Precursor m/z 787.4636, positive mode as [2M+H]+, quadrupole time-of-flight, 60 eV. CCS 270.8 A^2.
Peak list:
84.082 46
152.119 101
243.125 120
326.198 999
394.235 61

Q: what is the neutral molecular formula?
C21H27N7O
Which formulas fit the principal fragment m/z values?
394.235 C21H28N7O+; 326.198 C18H24N5O+; 243.125 C13H15N4O+; 152.119 C8H14N3+; 84.082 C5H10N+
Ring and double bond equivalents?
12
Detected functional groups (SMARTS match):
urea; pyridine; pyrrolidine; imidazole; pyrazole
Output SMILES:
CC(C)(C)c1cc(NC(=O)N2CCCC2Cn2ccnc2)n(-c2ccccn2)n1
